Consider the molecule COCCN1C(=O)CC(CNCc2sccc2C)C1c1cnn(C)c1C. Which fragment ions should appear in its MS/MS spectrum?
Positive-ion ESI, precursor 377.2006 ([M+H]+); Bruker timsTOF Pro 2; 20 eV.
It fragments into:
111.027	100	C6H7S+
142.087	10	C7H12NO2+
238.155	39	C12H20N3O2+
267.182	5	C13H23N4O2+
302.133	3	C16H20N3OS+
377.201	7	C19H29N4O2S+
